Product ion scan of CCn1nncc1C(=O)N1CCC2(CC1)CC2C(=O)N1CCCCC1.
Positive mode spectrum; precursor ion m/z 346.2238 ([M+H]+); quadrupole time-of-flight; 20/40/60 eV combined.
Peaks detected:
346.225 / 100 (C18H28N5O2+)
318.219 / 55
86.097 / 31 (C5H12N+)
223.181 / 16 (C13H23N2O+)
249.160 / 13 (C14H21N2O2+)
136.076 / 8 (C8H10NO+)
112.077 / 7 (C6H10NO+)
233.130 / 7 (C13H17N2O2+)
261.135 / 6 (C13H17N4O2+)
194.154 / 6 (C12H20NO+)
138.092 / 5 (C8H12NO+)
206.154 / 5 (C13H20NO+)
91.055 / 5 (C7H7+)
93.071 / 4 (C7H9+)
77.040 / 3 (C6H5+)
96.045 / 3 (C5H6NO+)
205.135 / 3 (C12H17N2O+)
233.166 / 3 (C14H21N2O+)
109.066 / 3 (C7H9O+)
120.081 / 3 (C8H10N+)
